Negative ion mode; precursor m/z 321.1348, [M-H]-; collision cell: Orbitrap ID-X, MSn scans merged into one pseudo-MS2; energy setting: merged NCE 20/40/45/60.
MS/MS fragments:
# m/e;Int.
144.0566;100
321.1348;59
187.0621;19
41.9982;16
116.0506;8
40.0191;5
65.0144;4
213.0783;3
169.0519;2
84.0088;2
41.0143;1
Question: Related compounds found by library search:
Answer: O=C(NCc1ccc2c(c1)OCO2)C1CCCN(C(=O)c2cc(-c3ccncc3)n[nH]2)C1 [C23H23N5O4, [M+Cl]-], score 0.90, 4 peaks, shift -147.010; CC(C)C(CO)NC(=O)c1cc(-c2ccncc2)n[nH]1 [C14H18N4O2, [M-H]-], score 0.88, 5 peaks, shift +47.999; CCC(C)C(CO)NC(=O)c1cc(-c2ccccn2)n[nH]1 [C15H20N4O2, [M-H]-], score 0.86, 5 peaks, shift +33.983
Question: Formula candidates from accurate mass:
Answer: C14H23FO7 (-2.2 ppm), C18H18N4O2 (-2.8 ppm), C10H20ClFN8O (-3.7 ppm), C11H23F4N2O2P (-3.9 ppm); 21 CHNOPSFCl formulas within 5 ppm
Question: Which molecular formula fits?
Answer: C18H18N4O2
Question: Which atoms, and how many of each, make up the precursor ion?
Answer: C18H17N4O2-
Question: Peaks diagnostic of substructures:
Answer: 41.9982 = cyanate
Question: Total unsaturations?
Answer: 12
Question: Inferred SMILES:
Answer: O=C(NC(CO)Cc1ccccc1)c1cc(-c2ccccn2)n[nH]1
